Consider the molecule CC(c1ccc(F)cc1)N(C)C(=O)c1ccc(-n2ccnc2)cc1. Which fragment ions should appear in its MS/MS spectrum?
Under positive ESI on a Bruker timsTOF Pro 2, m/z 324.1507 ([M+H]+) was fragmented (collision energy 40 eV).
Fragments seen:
118.0653	7	C8H8N+
143.0609	4
144.0687	81	C9H8N2+
171.0557	6	C10H7N2O+
172.0874	3	C10H10N3+
200.0825	13	C11H10N3O+
202.0981	100	C11H12N3O+
324.1515	16	C19H19FN3O+
CCS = 189.5
